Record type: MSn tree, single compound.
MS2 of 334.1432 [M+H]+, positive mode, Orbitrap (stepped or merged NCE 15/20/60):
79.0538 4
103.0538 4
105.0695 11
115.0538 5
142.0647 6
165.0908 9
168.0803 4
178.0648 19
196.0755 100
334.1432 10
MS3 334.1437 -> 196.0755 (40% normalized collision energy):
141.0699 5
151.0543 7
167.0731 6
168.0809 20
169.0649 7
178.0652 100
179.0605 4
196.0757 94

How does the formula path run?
C21H20NO3+ -(C8H10O2)-> C13H10NO+
1. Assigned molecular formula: C21H19NO3
2. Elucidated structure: COc1ccc(C2CC(=O)Nc3ccc4ccccc4c32)c(OC)c1
